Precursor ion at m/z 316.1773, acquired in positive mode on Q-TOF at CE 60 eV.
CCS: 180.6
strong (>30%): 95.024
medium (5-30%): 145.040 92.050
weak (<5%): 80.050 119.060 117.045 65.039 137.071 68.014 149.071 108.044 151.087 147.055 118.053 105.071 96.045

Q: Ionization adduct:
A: [M+H]+
Q: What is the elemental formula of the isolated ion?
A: C16H22N5O2+
Q: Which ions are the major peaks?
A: 145.040 C8H5N2O+; 95.024 C4H3N2O+; 92.050 C6H6N+
Q: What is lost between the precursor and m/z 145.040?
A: C8H17N3O
Q: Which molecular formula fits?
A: C16H21N5O2
Q: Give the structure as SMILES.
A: CC(C)Cn1cc(C(=O)N2CCc3c(ncn(C)c3=O)C2)cn1
